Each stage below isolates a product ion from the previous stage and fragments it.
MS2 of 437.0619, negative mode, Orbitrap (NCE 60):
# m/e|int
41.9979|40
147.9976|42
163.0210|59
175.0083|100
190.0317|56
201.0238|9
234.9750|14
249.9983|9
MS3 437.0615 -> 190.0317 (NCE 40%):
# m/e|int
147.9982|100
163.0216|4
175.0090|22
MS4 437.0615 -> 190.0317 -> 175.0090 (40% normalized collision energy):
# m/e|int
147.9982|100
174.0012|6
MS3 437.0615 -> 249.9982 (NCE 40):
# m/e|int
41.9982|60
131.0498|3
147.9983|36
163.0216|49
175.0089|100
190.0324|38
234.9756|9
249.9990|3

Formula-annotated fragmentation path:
C22H17N2O4S2- -(C12H9NO3S)-> C10H8NOS- -(CH3)-> C9H5NOS-
- Anyone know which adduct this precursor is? [M-H]-
- Based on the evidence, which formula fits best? C22H18N2O4S2
- Please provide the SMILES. COc1ccc(C2c3sc(=O)[nH]c3SC3C(=O)N(c4ccc(C)cc4)C(=O)C32)cc1
